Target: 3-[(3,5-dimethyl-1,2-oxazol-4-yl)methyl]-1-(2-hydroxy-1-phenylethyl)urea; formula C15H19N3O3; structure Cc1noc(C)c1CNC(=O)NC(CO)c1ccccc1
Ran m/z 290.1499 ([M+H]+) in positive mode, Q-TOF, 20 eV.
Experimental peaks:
strong (>30%): 98.0609 121.0654 170.0927
medium (5-30%): 103.0552 110.0605 120.0816 138.0921 193.0973
